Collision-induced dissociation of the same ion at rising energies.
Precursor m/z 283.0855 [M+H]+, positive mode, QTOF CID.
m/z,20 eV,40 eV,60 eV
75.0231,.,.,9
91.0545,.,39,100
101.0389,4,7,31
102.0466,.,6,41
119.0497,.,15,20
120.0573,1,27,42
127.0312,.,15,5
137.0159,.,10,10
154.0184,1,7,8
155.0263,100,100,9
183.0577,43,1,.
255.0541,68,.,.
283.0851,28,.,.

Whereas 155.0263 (C8H8ClO+) is the most intense fragment under gentle conditions, 91.0545 (C7H7+) prevails under harsh ones.
{"fragments": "255.0541 C11H12ClN2O3+, 183.0577 C10H12ClO+, 155.0263 C8H8ClO+, 137.0159 C8H6Cl+, 127.0312 C7H8Cl+, 119.0497 C8H7O+, 102.0466 C8H6+, 101.0389 C8H5+", "formula": "C13H15ClN2O3", "smiles": "CCOc1ccc(Cl)cc1CCN1C(=O)CNC1=O", "name": "3-[2-(5-chloro-2-ethoxyphenyl)ethyl]imidazolidine-2,4-dione"}
